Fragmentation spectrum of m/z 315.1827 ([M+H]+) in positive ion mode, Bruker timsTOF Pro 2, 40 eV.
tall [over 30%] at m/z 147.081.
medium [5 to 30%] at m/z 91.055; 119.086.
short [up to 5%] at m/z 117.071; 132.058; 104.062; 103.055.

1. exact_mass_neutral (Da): 314.1743
2. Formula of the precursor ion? C17H23N4O2+
3. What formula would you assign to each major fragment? 147.081 C10H11O+; 119.086 C9H11+; 91.055 C7H7+
4. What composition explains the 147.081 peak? C10H11O+
5. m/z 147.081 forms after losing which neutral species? C7H12N4O
6. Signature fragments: 91.055 = benzyl/tropylium
7. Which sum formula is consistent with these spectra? C17H22N4O2
8. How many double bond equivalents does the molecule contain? 9
9. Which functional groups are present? amide; benzene ring; piperidine
10. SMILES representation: CC(C)c1ccc(C(=O)N2CCC(c3nnc(N)o3)CC2)cc1
11. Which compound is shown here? 5-{1-[4-(propan-2-yl)benzoyl]piperidin-4-yl}-1,3,4-oxadiazol-2-amine
